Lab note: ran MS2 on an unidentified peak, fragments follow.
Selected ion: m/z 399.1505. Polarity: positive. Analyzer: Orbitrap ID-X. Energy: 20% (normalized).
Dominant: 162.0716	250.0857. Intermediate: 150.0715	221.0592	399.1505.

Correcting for [M+H]+, the parent compound comes out at 399.1505 - 1.0073 = 398.1432 Da.
Formula: C20H19F5N2O, +3.7 ppm, RDBE 10 (one of 75 candidates at 5 ppm).
Working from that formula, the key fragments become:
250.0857 C11H12F4NO+, loss of C9H8FN
221.0592 C10H9F4O+, loss of C10H11FN2
162.0716 C10H9FN+, loss of C10H11F4NO
150.0715 C9H9FN+, loss of C11H11F4NO
Likely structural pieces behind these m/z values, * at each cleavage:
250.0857 *CNCc1cccc(OCC(F)(F)C(F)F)c1
221.0592 *Cc1cccc(OCC(F)(F)C(F)F)c1
162.0716 *CCc1c[nH]c2cc(F)ccc12
150.0715 *Cc1c[nH]c2cc(F)ccc12
It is Idalopirdine, C20H19F5N2O; SMILES string Fc1ccc2c(CCNCc3cccc(OCC(F)(F)C(F)F)c3)c[nH]c2c1.
